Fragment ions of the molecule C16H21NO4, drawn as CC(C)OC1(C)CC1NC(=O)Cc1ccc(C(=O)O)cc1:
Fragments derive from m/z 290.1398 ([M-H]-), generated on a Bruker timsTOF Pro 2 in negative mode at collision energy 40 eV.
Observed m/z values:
91.056 (rel. 100);
117.036 (rel. 8);
117.044 (rel. 3);
134.062 (rel. 3);
160.078 (rel. 25);
204.066 (rel. 5);
246.149 (rel. 3)
